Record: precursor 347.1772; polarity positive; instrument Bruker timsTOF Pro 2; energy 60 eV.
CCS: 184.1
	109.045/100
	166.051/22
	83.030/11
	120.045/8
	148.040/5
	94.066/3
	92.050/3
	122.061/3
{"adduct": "[M+H]+", "candidate_formulas": "C19H23FN2O3 (+1.9 ppm), C15H27F4O2P (+4.2 ppm), C19H26ClF3 (+7.0 ppm), C14H29F3N2S2 (-7.2 ppm), C17H23ClN6 (+7.7 ppm); 57 CHNOPSFCl formulas within 10 ppm", "formula": "C19H23FN2O3", "name": "propan-2-yl 5-{[(2-fluorophenyl)methyl](methyl)carbamoyl}-2,4-dimethyl-1H-pyrrole-3-carboxylate", "smiles": "Cc1[nH]c(C(=O)N(C)Cc2ccccc2F)c(C)c1C(=O)OC(C)C"}
